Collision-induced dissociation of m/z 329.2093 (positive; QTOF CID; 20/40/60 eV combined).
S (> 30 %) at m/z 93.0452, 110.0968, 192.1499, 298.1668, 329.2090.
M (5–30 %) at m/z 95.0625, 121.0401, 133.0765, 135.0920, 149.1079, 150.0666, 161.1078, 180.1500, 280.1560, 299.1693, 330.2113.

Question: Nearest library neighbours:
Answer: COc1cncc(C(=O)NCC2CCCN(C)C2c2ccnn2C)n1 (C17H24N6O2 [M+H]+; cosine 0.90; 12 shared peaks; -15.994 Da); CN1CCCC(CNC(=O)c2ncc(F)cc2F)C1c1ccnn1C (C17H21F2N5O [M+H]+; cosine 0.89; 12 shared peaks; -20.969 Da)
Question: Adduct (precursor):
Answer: [M+H]+
Question: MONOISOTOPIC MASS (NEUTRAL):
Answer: 328.2012
Question: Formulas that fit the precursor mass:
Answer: C15H29N4O2P (-2.4 ppm), C17H24N6O (+2.6 ppm), C21H28O3 (-5.5 ppm), C18H29FO4 (-9.0 ppm), C11H29ClN6O3 (+9.3 ppm); 25 CHNOPSFCl formulas within 10 ppm
Question: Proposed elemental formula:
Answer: C17H24N6O
Question: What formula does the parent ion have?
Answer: C17H25N6O+
Question: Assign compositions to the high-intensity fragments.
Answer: 298.1668 C16H20N5O+; 110.0968 C7H12N+; 93.0452 C5H5N2+
Question: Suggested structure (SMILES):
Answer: Cc1ccnc(C(=O)NCC2CCCN(C)C2c2ccnn2C)n1
